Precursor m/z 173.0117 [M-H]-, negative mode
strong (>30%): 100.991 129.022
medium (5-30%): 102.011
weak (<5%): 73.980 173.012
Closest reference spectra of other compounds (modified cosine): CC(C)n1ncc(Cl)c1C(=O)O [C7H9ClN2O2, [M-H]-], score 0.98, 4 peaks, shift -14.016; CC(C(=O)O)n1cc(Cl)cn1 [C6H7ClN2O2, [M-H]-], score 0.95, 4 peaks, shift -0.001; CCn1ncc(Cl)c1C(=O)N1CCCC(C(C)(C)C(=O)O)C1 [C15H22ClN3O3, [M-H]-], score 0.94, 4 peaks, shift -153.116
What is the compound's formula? C6H7ClN2O2
Which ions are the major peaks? 129.022 C5H6ClN2-; 100.991 C3H2ClN2-
Parent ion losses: CO2 (carbon dioxide) to 129.022
Groups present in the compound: carboxylic acid, pyrazole, aryl chloride
Structure, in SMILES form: CCn1ncc(Cl)c1C(=O)O
Instrument: Orbitrap ID-X
Collision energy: NCE 15%
